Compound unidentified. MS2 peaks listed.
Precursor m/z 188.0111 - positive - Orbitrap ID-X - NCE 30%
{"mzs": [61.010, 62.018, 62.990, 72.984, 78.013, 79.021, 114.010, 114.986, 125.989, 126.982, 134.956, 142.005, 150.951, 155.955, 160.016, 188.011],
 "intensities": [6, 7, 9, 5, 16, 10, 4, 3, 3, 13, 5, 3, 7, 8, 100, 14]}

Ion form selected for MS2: [M+H]+. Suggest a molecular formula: C7H6ClNO3. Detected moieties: carboxylic acid, methoxy, pyridine, aryl chloride. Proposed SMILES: COc1ccc(Cl)c(C(=O)O)n1.
